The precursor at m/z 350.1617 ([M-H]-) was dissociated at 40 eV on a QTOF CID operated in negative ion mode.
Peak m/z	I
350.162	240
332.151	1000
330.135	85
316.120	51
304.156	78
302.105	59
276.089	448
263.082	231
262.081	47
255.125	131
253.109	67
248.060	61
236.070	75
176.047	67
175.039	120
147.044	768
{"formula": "C19H21N5O2", "smiles": "Cn1ncc2c(O)c(C(=O)N3CCCCCC3c3ccncc3)cnc21", "name": "1-methyl-5-[2-(pyridin-4-yl)azepane-1-carbonyl]-1H-pyrazolo[3,4-b]pyridin-4-ol"}
